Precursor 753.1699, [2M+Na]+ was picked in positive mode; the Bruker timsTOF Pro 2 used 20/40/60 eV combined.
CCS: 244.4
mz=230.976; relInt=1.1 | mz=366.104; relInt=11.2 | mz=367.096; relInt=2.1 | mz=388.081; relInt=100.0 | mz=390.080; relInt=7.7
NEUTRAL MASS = 365.0909
FORMULA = C15H18F3NO4S
